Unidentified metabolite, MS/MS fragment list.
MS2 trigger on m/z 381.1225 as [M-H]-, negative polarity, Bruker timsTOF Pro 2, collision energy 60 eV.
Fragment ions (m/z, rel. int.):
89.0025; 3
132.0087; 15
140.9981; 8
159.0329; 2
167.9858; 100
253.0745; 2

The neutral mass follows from [M-H]- as 381.1225 + 1.0073 = 382.1298 Da.
Formula: C18H23ClN2O5, +0.6 ppm, RDBE 8 (one of 134 candidates at 10 ppm).
Explaining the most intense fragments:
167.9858 C7H3ClNO2-, loss of C11H19NO3
132.0087 C7H2NO2-, loss of C11H20ClNO3
Our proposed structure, C1CCC(C(=O)Nc2ccc(OCC(=O)O)c(Cl)c2)N(C(=O)CCC)C1, matches the formula C18H23ClN2O5.
Isomers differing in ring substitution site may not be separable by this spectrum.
